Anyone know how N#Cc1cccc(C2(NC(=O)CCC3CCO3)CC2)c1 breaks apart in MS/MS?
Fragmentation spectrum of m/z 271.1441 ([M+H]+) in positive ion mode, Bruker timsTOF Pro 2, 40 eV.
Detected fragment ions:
m/z (Th) = 67.055; 115.055; 116.051; 140.050; 142.066; 144.069; 159.092
height = 0.07; 0.65; 0.24; 0.23; 0.54; 0.08; 1.00
annotation = C5H7+; C9H7+; C8H6N+; C10H6N+; C10H8N+; C9H8N2+; C10H11N2+
